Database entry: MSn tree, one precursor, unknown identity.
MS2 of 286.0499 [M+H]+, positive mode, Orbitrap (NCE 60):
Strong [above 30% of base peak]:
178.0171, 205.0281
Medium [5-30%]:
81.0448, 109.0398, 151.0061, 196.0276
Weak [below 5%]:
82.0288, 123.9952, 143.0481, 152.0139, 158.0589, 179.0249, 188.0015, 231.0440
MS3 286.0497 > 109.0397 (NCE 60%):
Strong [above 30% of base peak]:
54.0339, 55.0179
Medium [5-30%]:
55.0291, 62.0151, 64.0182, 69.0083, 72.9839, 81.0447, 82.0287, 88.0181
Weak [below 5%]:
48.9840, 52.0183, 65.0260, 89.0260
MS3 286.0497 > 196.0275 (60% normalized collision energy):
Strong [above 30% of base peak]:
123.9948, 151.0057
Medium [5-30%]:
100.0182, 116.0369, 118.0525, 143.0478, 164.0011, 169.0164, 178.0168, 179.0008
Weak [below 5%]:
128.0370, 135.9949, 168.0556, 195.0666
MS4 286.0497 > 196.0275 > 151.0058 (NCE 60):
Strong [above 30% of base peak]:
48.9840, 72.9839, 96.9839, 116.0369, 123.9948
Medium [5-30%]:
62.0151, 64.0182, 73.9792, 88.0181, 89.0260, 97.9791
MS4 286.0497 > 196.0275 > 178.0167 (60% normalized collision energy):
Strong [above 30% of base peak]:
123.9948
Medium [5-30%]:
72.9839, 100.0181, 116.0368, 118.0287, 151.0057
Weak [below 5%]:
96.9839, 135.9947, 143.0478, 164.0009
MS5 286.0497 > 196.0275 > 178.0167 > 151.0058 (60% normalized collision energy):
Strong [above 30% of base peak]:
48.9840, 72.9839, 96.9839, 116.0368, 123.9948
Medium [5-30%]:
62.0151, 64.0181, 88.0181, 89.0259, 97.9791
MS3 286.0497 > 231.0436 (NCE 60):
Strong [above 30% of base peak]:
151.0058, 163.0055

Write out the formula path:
C13H9ClN5O+ -(C2HNO)-> C11H8ClN4+
Formula: C13H8ClN5O
Smiles: Nc1nc2ccc(Cl)cc2c2nc(-c3ccco3)nn12
